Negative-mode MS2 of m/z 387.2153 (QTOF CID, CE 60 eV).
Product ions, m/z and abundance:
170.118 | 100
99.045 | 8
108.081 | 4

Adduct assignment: [M-H]-. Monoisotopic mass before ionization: 388.2223. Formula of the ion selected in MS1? C19H27N6O3-. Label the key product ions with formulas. 170.118 C9H16NO2-; 108.081 C7H10N-; 99.045 C5H7O2-. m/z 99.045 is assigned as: C5H7O2-. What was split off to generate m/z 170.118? C10H11N5O. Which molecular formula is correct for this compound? C19H28N6O3. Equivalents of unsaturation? 9. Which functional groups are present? carboxylic acid; urea; imidazole. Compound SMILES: CC(NC(=O)NC(c1nccn1C)c1nccn1C)C1CC(C(=O)O)C1(C)C.
